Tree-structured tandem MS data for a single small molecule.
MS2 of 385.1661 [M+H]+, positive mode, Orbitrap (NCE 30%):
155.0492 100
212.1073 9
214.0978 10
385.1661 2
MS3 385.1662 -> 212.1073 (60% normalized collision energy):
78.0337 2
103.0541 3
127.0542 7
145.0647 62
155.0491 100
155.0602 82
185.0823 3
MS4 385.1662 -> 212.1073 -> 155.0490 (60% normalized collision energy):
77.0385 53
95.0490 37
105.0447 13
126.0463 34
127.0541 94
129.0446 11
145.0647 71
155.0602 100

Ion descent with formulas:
C23H21N4O2+ -(C9H7N3O)-> C14H14NO+ -(C3H7N)-> C11H7O+
Top-ranked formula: C23H20N4O2. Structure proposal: O=C(NCCCn1nc(-c2ccncc2)ccc1=O)c1ccc2ccccc2c1.
